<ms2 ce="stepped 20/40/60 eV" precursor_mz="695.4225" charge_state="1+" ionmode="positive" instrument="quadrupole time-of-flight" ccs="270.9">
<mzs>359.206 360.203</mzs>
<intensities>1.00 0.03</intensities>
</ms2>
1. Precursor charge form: [2M+Na]+
2. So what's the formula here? C17H28N4O3
3. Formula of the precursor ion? C34H56N8NaO6+
4. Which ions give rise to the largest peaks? 359.206 C17H28N4NaO3+
5. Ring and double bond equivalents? 6
